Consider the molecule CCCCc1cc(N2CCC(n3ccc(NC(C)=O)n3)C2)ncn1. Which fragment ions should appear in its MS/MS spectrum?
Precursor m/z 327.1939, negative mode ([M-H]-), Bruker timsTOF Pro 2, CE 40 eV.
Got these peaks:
big peaks [>30%]	82.041, 124.051, 150.103
small peaks [<5%]	94.042, 107.049
